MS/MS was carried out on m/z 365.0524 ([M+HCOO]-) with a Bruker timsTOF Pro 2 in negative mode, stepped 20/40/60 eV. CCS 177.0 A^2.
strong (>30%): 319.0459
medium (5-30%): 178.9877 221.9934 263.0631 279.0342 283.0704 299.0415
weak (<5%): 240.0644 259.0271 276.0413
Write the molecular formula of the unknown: C13H12ClF3N2O2
Write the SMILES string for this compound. NC(=O)C1CCN(C(=O)c2cc(Cl)cc(C(F)(F)F)c2)C1
